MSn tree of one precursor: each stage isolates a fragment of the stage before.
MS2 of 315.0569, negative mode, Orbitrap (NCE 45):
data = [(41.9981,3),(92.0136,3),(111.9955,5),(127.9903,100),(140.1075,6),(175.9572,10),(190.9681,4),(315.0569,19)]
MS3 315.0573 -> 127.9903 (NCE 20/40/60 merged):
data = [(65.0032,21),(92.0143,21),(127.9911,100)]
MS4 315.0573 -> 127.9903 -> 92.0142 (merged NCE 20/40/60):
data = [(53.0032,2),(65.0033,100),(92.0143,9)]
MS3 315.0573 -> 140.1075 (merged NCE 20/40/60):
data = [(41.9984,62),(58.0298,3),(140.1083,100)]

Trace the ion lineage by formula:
C13H16ClN2O3S- -(C5H2ClNO2S)-> C8H14NO-
1. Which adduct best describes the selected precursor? [M-H]-
2. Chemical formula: C13H17ClN2O3S
3. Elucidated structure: CC1(C)CCCC1C(=O)NS(=O)(=O)c1cncc(Cl)c1
